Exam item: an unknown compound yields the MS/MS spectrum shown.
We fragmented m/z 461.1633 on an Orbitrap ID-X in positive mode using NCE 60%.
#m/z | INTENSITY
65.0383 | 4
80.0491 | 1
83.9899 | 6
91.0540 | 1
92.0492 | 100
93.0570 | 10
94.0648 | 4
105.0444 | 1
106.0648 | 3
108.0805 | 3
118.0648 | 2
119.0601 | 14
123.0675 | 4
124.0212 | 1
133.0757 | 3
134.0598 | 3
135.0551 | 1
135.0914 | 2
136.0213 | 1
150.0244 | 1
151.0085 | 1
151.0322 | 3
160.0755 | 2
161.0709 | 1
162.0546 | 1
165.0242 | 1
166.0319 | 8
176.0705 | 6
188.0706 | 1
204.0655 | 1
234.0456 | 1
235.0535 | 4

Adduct [M+H]+ -> M = 461.1633 - 1.0073 = 460.1560 Da
Taking C25H24N4O3S from the 143 candidates at 5 ppm (-1.9 ppm error, RDBE 16).
Fragments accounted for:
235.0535 C11H11N2O2S+, loss of C14H14N2O
176.0705 C10H10NO2+, loss of C15H15N3OS
166.0319 C8H8NOS+, loss of C17H17N3O2
134.0598 C8H8NO+, loss of C17H17N3O2S
119.0601 C7H7N2+, loss of C18H18N2O3S
94.0648 C6H8N+, loss of C19H17N3O3S
93.0570 C6H7N+, loss of C19H18N3O3S
92.0492 C6H6N+, loss of C19H19N3O3S
65.0383 C5H5+, loss of C20H20N4O3S
Annotated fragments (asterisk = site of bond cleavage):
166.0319 *C(=S)N(*)c1ccc(OC)cc1
134.0598 *C(=O)Nc1cccc(C)c1
94.0648 *Cc1ccncc1
93.0570 *Cc1ccncc1
Best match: COc1ccc(N2C(=O)C(CC(=O)Nc3cccc(C)c3)N(Cc3ccncc3)C2=S)cc1 [C25H24N4O3S]
